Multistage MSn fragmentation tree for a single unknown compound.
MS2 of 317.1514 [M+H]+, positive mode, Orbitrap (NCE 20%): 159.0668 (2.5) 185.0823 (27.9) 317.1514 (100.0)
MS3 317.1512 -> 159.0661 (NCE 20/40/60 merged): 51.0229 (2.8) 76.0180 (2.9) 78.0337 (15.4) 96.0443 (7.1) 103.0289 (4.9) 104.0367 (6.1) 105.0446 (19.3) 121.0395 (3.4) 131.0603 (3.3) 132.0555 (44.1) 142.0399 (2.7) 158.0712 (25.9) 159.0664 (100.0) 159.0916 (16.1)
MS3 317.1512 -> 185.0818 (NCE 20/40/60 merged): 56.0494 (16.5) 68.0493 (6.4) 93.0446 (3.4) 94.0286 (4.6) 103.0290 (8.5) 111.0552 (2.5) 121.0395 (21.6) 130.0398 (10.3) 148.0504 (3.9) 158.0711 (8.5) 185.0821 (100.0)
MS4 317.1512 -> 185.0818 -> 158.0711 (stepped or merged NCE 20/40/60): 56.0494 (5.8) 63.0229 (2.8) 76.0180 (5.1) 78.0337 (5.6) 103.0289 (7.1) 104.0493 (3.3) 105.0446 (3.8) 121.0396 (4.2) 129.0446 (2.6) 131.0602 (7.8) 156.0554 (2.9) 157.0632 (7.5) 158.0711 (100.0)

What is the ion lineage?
C18H17N6+ -(C10H10N2)-> C8H7N4+
C18H17N6+ -(C8H8N2)-> C10H9N4+ -(CHN)-> C9H8N3+
What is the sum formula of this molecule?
C18H16N6
Annotation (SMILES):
Cc1nc2ccccc2n1C1CN(c2ncnc3ncccc23)C1
